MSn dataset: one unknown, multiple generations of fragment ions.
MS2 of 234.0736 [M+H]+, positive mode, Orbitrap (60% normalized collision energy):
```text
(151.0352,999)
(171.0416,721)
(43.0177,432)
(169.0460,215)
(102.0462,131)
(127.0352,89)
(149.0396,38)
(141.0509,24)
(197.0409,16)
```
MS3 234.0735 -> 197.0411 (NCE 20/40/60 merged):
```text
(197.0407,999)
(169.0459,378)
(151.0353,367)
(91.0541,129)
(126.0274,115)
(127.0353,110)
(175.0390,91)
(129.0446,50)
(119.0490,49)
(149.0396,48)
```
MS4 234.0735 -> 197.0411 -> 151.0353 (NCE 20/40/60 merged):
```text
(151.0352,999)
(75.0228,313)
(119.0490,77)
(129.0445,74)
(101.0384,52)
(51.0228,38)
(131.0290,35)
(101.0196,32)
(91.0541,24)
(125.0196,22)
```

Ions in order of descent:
C10H11F3NO2+ -(FH4N)-> C10H7F2O2+ -(CH2O2)-> C9H5F2+
formula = C10H10F3NO2
name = 2-amino-2-[3-(trifluoromethyl)phenyl]propanoic acid
smiles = CC(N)(C(=O)O)c1cccc(C(F)(F)F)c1
